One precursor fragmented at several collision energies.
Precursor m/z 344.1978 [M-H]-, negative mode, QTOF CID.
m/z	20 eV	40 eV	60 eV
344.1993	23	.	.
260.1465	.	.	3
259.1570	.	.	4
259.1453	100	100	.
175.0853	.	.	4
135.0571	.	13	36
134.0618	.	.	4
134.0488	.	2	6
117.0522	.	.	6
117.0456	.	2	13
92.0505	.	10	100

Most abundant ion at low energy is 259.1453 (C15H19N2O2-); at high energy it is 92.0505 (C6H6N-).
{"formula": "C19H27N3O3", "smiles": "CC(C)NC(=O)Nc1cccc(C(=O)NC2(C)CCOC2C2CC2)c1"}
